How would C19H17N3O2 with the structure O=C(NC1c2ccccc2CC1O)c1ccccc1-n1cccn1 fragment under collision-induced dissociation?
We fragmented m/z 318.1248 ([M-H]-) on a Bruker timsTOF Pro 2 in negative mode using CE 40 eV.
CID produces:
strong (>30%): 116.051
medium (5-30%): 144.047 146.061 174.057
weak (<5%): 67.029 128.051 130.041 130.065 131.047 156.046 170.047
CCS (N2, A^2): 174.3
